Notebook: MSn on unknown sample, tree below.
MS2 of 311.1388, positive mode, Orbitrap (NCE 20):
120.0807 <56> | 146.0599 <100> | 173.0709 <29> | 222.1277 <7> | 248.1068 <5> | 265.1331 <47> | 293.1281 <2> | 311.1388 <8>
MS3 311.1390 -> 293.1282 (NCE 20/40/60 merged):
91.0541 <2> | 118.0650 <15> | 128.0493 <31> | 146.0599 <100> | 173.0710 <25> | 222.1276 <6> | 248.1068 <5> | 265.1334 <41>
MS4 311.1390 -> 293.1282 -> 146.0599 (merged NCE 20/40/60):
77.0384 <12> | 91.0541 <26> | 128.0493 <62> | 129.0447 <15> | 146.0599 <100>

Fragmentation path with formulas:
C18H19N2O3+ -(H2O)-> C18H17N2O2+ -(C9H9NO)-> C9H8NO+
{"adduct": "[M+H]+", "formula": "C18H18N2O3", "smiles": "O=C(O)C(Cc1ccccc1)NC(=O)N1CCc2ccccc21"}
